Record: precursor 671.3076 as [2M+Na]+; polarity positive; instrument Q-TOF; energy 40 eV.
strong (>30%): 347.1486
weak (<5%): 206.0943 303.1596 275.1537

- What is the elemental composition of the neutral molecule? C18H20N4O2
- Give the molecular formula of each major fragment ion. 347.1486 C18H20N4NaO2+
- Connectivity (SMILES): CCCc1nn(Cc2nn(-c3ccccc3)c3c2CCC3)c(=O)o1
- Structure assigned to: 3-({1-phenyl-1H,4H,5H,6H-cyclopenta[c]pyrazol-3-yl}methyl)-5-propyl-2,3-dihydro-1,3,4-oxadiazol-2-one
